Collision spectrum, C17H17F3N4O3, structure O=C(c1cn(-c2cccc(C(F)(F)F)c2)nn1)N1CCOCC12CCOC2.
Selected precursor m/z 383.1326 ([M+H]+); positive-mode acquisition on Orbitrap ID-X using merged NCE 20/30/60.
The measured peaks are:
212.0319:100 83.0490:69[C5H7O+] 383.1329:61[C17H18F3N4O3+] 184.0370:32 55.0541:18[C4H7+] 144.1019:17[C7H14NO2+] 214.0476:12 145.0260:11[C7H4F3+] 126.0913:11[C7H12NO+] 169.0398:8 355.1262:7 114.0913:6[C6H12NO+] 283.0807:5[C12H10F3N4O+] 212.0687:5 116.0706:4[C5H10NO2+] 70.0286:4[C3H4NO+] 172.0370:4 142.0862:4[C7H12NO2+] 134.0400:3 166.0464:3
